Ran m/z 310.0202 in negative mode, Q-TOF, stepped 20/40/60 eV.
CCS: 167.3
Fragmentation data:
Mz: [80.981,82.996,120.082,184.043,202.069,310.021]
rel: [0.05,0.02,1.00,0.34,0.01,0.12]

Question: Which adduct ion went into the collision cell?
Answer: [M-H]-
Question: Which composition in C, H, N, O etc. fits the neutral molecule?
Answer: C13H13NO4S2
Question: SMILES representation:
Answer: Cc1cccc(NS(=O)(=O)c2cc(C(=O)O)cs2)c1C
